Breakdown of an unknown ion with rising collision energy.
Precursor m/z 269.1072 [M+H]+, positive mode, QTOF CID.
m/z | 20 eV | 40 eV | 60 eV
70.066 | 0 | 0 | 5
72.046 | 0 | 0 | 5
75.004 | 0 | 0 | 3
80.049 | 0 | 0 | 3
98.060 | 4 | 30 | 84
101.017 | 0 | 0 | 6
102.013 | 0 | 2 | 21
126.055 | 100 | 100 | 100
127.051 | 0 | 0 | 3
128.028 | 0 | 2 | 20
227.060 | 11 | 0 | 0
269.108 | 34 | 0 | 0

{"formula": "C11H16N4O2S", "smiles": "CC(C)n1cnnc1SCCN1C(=O)CCC1=O", "name": "1-(2-{[4-(propan-2-yl)-4H-1,2,4-triazol-3-yl]sulfanyl}ethyl)pyrrolidine-2,5-dione"}
